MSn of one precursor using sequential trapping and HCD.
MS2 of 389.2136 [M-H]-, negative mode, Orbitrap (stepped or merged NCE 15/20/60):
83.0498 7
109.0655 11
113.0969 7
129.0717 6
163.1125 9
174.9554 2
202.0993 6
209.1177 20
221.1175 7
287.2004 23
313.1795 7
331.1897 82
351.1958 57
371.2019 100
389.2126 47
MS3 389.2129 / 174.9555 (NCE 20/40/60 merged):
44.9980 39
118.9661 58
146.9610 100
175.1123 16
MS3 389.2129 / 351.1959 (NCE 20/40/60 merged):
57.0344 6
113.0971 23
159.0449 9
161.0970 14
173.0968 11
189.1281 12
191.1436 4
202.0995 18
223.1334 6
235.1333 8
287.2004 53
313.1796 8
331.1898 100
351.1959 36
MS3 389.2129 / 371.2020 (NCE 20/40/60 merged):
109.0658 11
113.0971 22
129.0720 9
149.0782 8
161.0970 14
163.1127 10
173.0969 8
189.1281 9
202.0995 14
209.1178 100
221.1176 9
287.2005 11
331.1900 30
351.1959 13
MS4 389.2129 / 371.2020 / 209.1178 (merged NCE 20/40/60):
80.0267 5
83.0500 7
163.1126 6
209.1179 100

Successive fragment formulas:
C20H31F2O5-, minus FH3O gives C20H28FO4-
C20H31F2O5-, minus H2O gives C20H29F2O4-, minus C8H12F2O gives C12H17O3-
Anyone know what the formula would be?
C20H32F2O5
Molecular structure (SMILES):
CCCCC(F)(F)C1(O)CCC2C(CC(=O)C2CCCCCCC(=O)O)O1
What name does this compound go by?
Lubiprostone
